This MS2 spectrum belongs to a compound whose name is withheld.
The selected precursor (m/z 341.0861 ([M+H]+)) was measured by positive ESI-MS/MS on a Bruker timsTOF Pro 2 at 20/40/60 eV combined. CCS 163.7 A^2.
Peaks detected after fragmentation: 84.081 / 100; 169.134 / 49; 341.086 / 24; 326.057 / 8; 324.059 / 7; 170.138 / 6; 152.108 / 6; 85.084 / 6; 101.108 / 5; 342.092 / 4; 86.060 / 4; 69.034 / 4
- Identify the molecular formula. C15H21BrN2O2
- Which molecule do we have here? 1-(3-aminopiperidin-1-yl)-4-(2-bromophenoxy)butan-1-one
- Propose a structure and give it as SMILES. NC1CCCN(C(=O)CCCOc2ccccc2Br)C1
